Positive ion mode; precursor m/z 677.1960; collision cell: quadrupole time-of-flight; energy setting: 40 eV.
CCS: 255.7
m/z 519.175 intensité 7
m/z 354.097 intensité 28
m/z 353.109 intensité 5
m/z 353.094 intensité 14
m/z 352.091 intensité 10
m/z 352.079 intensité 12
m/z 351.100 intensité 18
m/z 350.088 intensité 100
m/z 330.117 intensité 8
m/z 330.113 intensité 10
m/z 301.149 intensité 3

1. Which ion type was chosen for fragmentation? [2M+Na]+
2. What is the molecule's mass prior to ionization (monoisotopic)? 327.1041
3. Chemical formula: C17H17N3O2S
4. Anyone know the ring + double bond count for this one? 11
